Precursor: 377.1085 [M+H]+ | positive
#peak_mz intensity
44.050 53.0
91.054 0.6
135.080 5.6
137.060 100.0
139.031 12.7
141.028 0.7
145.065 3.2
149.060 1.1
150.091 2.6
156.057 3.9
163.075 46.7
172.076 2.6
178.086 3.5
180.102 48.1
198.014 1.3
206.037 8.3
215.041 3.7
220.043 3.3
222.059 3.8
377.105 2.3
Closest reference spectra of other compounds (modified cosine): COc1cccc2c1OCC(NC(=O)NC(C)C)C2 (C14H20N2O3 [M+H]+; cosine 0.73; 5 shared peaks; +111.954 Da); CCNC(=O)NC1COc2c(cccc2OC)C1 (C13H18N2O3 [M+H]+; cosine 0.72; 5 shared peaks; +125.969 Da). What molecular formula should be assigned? C19H21ClN2O2S. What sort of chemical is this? Benzazepines. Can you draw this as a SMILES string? Oc1cc2c(cc1O)CN(C(=S)NCCc1ccc(Cl)cc1)CCC2. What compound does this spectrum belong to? TO0A0464. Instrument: Orbitrap ID-X. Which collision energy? NCE 30.
